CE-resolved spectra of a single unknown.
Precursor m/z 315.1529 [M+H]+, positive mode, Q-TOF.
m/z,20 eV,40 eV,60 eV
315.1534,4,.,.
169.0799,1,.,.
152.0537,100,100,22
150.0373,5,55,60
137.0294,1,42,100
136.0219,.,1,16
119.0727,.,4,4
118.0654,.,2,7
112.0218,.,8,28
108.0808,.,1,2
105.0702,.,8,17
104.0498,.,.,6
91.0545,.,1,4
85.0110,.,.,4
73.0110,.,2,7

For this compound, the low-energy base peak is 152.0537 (C8H10NS+) and the high-energy base peak is 137.0294 (C7H7NS+).
fragments	152.0537 C8H10NS+, 150.0373 C8H8NS+, 137.0294 C7H7NS+, 136.0219 C7H6NS+, 112.0218 C5H6NS+, 105.0702 C8H9+
formula	C18H22N2OS
smiles	Cc1cnc(C(NC(=O)CC(C)c2ccccc2)C2CC2)s1
